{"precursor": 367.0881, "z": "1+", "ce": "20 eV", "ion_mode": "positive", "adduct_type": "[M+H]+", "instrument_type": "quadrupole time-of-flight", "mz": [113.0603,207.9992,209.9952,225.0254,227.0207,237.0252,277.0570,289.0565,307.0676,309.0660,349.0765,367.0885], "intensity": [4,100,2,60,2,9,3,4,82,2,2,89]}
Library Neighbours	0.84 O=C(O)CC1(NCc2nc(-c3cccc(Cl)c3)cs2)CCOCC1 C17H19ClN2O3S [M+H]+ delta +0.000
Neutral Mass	366.0805
Formula	C17H19ClN2O3S
Precursor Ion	C17H20ClN2O3S+
Smiles	O=C(O)CC1(NCc2csc(-c3ccc(Cl)cc3)n2)CCOCC1
